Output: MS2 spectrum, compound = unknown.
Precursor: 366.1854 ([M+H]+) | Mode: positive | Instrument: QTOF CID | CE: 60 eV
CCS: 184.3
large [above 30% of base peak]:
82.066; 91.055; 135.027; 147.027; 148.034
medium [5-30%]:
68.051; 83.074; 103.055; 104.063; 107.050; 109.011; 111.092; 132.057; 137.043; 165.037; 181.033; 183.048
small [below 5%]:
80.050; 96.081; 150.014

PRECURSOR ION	C18H28N3O3S+
FORMULA	C18H27N3O3S
SMILES	CC(C)c1ccccc1S(=O)(=O)N1CCCC(N2CCNCC2=O)C1
